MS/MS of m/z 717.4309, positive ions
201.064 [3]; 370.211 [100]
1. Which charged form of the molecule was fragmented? [2M+Na]+
2. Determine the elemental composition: C19H29N3O3
3. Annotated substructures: urea, pyridine
4. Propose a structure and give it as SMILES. CCOC1CC(N(C)C(=O)NCc2ccc(C)n(C)c2=O)C12CCC2
5. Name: 1-[(1,6-dimethyl-2-oxo-1,2-dihydropyridin-3-yl)methyl]-3-{3-ethoxyspiro[3.3]heptan-1-yl}-3-methylurea
6. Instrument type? Bruker timsTOF Pro 2
7. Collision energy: 40 eV
8. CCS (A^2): 275.4
